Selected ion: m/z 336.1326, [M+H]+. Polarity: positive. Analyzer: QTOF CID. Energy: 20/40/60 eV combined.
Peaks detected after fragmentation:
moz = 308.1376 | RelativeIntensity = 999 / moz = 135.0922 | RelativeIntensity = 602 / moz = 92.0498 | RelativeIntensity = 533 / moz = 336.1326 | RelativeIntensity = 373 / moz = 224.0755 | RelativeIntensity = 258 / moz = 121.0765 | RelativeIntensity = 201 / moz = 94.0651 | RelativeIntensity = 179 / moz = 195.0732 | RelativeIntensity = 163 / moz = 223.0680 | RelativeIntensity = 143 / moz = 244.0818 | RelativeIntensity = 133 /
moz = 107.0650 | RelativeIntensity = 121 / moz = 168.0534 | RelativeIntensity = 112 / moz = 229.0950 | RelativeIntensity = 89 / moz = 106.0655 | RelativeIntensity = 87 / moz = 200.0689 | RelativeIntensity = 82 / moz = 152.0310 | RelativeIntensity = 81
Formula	C17H16F3N3O
Groups	lactam, tertiary amine, benzene ring, pyridine, piperazine, trifluoromethyl
Smiles	O=C1NCCN(Cc2ccccn2)C1c1ccccc1C(F)(F)F
Name	4-[(pyridin-2-yl)methyl]-3-[2-(trifluoromethyl)phenyl]piperazin-2-one
